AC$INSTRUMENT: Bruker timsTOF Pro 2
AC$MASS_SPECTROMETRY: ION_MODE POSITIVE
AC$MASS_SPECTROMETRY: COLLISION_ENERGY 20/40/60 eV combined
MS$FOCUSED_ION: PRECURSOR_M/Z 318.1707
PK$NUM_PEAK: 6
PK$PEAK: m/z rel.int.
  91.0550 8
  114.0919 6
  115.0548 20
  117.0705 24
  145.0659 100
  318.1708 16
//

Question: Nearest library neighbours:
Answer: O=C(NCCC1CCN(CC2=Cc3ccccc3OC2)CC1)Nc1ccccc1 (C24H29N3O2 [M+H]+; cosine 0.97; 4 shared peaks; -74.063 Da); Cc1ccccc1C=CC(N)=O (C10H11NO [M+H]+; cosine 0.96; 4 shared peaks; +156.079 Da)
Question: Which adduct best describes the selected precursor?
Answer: [M+H]+
Question: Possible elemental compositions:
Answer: C10H25ClFN5O3 (+1.3 ppm), C18H23NO4 (+2.3 ppm), C11H20FN7O3 (+7.1 ppm), C18H24ClN3 (-7.7 ppm), C13H21F2N5O2 (-9.2 ppm); 26 CHNOPSFCl formulas within 10 ppm
Question: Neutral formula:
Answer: C18H23NO4
Question: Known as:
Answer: 3-[1-(2,3-dihydro-1H-inden-5-yl)-N-[(oxolan-2-yl)methyl]formamido]propanoic acid
Question: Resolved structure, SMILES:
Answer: O=C(O)CCN(CC1CCCO1)C(=O)c1ccc2c(c1)CCC2
